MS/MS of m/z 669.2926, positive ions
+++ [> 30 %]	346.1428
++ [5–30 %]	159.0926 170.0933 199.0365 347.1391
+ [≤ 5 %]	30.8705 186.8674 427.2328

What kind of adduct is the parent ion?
[2M+Na]+
MolecularFormula:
C20H21NO3
Which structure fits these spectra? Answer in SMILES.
CCC1c2ccccc2CN1C(=O)CCc1ccccc1C(=O)O
Instrument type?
Bruker timsTOF Pro 2
Energy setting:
60 eV
Collision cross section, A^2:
260.3
